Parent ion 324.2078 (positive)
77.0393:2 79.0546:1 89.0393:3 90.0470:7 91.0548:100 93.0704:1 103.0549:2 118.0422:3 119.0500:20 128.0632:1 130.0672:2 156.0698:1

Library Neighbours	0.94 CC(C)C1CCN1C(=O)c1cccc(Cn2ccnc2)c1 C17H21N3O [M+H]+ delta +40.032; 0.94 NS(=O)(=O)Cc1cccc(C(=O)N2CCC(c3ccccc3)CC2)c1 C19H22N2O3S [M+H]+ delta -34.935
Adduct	[M+H]+
Formula	C20H25N3O
Fragments	119.0500 C8H7O+, 91.0548 C7H7+, 90.0470 C7H6+
Diagnostic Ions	91.0548 = benzyl/tropylium
Smiles	C(C)(C)C1N(C(=O)c2cccc(Cn3ccnc3)c2)CC12CCC2
Instrument	Bruker timsTOF Pro 2
Collision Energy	60 eV
Ccs	192.9
